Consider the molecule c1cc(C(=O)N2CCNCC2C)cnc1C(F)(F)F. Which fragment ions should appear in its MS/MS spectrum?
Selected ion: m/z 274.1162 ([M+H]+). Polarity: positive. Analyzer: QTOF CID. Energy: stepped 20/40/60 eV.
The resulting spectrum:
75.005, int 3; 96.025, int 15; 126.015, int 19 [C6H2F2N+]; 146.022, int 100 [C6H3F3N+]; 174.017, int 78 [C7H3F3NO+]; 217.059, int 49 [C9H8F3N2O+]; 231.075, int 11 [C10H10F3N2O+]; 257.090, int 48 [C12H12F3N2O+]; 274.117, int 70 [C12H15F3N3O+]
